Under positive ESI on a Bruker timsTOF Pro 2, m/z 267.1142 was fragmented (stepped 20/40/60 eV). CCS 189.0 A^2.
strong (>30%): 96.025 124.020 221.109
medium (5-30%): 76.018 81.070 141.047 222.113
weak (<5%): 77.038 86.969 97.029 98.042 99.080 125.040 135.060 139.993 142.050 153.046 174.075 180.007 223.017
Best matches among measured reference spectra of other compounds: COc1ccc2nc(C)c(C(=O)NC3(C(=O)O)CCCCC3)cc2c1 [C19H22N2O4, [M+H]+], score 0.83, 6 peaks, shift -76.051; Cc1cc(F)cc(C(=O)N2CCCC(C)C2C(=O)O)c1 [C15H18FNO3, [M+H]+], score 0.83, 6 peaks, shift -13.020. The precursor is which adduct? [M+H]+. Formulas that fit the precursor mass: C13H15FN2O3 (+1.0 ppm), C14H19O3P (-1.0 ppm), C11H20FO4P (-5.3 ppm); 21 CHNOPSFCl formulas within 10 ppm. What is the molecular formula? C13H15FN2O3. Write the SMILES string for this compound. C1(NC(=O)c2ccncc2F)(C(=O)O)CCCCC1.
